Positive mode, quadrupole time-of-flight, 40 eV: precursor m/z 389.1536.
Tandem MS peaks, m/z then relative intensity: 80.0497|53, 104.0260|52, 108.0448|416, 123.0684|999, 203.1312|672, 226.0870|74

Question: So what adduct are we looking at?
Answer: [M+H]+
Question: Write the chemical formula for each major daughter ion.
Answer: 203.1312 C13H17NO+; 123.0684 C7H9NO+; 108.0448 C6H6NO+; 104.0260 C7H4O+; 80.0497 C5H6N+
Question: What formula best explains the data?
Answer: C20H24N2O4S
Question: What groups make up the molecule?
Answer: amide, methoxy, aniline nitrogen, sulfonamide, benzene ring
Question: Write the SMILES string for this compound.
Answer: COc1ccccc1NS(=O)(=O)c1ccc(C(=O)N2CCCCCC2)cc1
